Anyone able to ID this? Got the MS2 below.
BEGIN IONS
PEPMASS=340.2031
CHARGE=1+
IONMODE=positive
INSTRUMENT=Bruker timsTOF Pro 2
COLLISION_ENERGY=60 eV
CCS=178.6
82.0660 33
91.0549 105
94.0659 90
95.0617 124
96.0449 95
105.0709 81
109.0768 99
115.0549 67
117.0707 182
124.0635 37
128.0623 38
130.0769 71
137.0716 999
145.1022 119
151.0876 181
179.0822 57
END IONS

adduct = [M+H]+
formula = C20H25N3O2
smiles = CCC1c2ccccc2CCN1C(=O)CCc1c(C)nc(=O)[nH]c1C
